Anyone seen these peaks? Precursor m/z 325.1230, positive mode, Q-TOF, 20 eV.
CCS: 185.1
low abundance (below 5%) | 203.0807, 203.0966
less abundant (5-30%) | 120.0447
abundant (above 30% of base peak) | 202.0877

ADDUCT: [M+H]+
CANDIDATE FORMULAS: C11H20N2O9 (-3.6 ppm), C15H20N2O4S (+4.2 ppm), C17H18F2O4 (-4.9 ppm), C18H14F2N4 (-9.0 ppm); 58 CHNOPSFCl formulas within 10 ppm
FORMULA: C15H20N2O4S
GROUPS: amide, sulfone, benzene ring
SMILES: CC1CC1C(=O)Nc1ccc(C(=O)NCCS(C)(=O)=O)cc1
